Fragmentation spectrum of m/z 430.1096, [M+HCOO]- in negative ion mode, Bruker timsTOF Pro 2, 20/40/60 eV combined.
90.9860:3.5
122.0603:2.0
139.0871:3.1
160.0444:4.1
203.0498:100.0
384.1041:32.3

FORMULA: C16H20FN3O5S
PRECURSOR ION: C17H21FN3O7S-
SMILES: COc1ccc(CNC(=O)N2CC3(C2)C(C(N)=O)CCS3(=O)=O)c(F)c1
